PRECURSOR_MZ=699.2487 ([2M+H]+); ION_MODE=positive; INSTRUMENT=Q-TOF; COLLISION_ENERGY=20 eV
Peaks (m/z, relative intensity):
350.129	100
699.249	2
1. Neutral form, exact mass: 349.1209
2. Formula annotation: C15H19N5O3S
